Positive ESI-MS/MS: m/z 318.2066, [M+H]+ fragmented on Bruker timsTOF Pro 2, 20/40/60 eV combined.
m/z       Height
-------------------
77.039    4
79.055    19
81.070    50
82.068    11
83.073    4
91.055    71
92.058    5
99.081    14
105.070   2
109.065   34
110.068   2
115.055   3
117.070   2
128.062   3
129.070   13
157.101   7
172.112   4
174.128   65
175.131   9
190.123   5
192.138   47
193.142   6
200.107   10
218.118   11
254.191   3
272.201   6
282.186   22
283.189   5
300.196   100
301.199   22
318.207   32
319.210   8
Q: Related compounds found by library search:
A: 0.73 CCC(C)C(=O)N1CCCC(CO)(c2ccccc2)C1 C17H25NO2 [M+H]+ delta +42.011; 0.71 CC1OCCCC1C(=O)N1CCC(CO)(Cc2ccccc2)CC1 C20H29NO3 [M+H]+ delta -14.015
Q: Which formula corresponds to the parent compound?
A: C19H27NO3
Q: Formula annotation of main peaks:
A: 300.196 C19H26NO2+; 282.186 C19H24NO+; 192.138 C12H18NO+; 174.128 C12H16N+; 109.065 C7H9O+; 91.055 C7H7+; 81.070 C6H9+; 79.055 C6H7+
Q: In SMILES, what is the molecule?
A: O=C(N1CCCC(CO)(c2ccccc2)C1)C1(O)CCCCC1
